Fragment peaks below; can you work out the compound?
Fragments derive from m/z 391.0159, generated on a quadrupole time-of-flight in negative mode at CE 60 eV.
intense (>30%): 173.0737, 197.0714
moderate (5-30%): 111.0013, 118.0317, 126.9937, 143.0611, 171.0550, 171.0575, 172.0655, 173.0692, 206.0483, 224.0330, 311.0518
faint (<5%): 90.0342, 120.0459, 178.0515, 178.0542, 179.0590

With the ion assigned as [M-H]-, the free molecule has mass 391.0159 + 1.0073 = 392.0232.
Against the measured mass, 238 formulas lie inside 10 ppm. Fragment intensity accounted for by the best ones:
C16H13N2O6PS 0.0 ppm, 100%
C10H12F3N2O9P -0.2 ppm, 100%
C17H13ClN2O5S -0.5 ppm, 100%
C10H12F4N4O4S2 -1.1 ppm, 100%
C12H14Cl2N6O3S +1.7 ppm, 100%
Candidates C17H13ClN2O5S and C16H13N2O6PS share identical fragment coverage; final call C17H13ClN2O5S (-0.5 ppm, RDBE 12).
MS2 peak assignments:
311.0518 C16H11N2O3S-, loss of CHClO2
173.0737 C10H9N2O-, loss of C7H3ClO4S
172.0655 C10H8N2O-, loss of C7H4ClO4S
143.0611 C9H7N2-, loss of C8H5ClO5S
111.0013 C6H4Cl-, loss of C11H8N2O5S
In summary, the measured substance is O=C(O)c1ccc(S(=O)(=O)Nc2ccc3oc(C4CC4)nc3c2)cc1Cl, of composition C17H13ClN2O5S.
